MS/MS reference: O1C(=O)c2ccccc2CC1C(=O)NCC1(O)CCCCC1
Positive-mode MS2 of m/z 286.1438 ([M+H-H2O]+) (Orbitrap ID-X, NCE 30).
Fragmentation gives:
intense (30-100%)	95.0853 [C7H11+],147.0440 [C9H7O2+]
moderate (5-30%)	67.0540 [C5H7+],119.0490 [C8H7O+],131.0490 [C9H7O+],192.0657 [C10H10NO3+],204.0656 [C11H10NO3+],286.1449 [C17H20NO3+]
faint (0-5%)	112.1117 [C7H14N+],174.0553 [C10H8NO2+],175.0393 [C10H7O3+]
